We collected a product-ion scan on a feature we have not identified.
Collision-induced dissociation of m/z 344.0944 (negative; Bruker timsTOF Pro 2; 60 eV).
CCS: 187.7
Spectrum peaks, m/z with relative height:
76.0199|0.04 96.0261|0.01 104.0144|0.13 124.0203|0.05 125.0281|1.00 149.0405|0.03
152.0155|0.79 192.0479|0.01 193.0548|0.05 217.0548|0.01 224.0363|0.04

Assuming [M-H]-, subtracting the adduct gives 344.0944 + 1.0073 = 345.1017 Da for the neutral.
Formula: C18H16FNO5, +1.2 ppm, RDBE 11 (one of 81 candidates at 10 ppm).
Observed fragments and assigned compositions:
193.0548 C10H8FNO2-, loss of C8H7O3
152.0155 C7H3FNO2-, loss of C11H12O3
125.0281 C6H4FNO-, loss of C12H11O4
124.0203 C6H3FNO-, loss of C12H12O4
104.0144 C6H2NO-, loss of C12H13FO4
Candidate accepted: COc1ccccc1Oc1ccc(NC(=O)C2(C(=O)O)CC2)cc1F, C18H16FNO5.
